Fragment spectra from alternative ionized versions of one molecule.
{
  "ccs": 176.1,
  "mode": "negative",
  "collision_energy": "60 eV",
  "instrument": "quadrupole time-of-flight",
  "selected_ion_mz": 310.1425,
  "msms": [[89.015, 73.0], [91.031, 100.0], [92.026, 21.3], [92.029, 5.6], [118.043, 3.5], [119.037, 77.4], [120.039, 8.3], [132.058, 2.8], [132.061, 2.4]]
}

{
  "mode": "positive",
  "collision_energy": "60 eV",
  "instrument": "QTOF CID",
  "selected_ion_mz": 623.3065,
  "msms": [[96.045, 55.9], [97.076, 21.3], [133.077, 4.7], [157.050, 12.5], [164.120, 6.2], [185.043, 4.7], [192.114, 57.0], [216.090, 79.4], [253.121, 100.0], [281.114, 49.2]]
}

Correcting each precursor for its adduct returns 311.1498 from 310.1425 as [M-H]-, 311.1496 from 623.3065 as [2M+H]+.
Formula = C15H17N7O
Fragments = from the [2M+H]+ precursor, 281.114 C14H13N6O+; 253.121 C13H13N6+; 216.090 C10H10N5O+; 192.114 C10H14N3O+; 96.045 C5H6NO+
Smiles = Cc1c(C2C(Nc3ccc(C#N)nn3)CC(=O)N2C)cnn1C
Name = 6-{[(2S,3R)-2-(1,5-dimethyl-1H-pyrazol-4-yl)-1-methyl-5-oxopyrrolidin-3-yl]amino}pyridazine-3-carbonitrile
